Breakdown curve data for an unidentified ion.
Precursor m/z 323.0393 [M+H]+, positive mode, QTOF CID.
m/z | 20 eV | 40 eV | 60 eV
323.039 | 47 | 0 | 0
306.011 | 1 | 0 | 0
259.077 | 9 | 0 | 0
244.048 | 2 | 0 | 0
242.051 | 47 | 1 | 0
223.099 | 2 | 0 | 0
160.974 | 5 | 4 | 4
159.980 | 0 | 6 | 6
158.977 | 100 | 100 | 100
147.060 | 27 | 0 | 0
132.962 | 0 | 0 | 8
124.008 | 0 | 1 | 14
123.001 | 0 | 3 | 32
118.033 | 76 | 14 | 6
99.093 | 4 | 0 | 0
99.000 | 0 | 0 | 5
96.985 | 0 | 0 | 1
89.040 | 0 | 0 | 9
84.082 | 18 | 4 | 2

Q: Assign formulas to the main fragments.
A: 158.977 C7H5Cl2+; 147.060 C5H11N2OS+; 124.008 C7H5Cl+; 118.033 C4H8NOS+; 84.082 C5H10N+
Q: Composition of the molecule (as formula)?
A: C12H16Cl2N2O2S
Q: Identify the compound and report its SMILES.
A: NCC1CCCN1S(=O)(=O)Cc1ccc(Cl)c(Cl)c1
